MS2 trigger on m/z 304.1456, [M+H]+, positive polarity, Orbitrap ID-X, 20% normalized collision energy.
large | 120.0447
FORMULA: C19H17N3O
PRECURSOR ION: C19H18N3O+
FRAGMENTS: 120.0447 C7H6NO+
SMILES: Nc1ccccc1C(=O)Nc1ccc(Nc2ccccc2)cc1
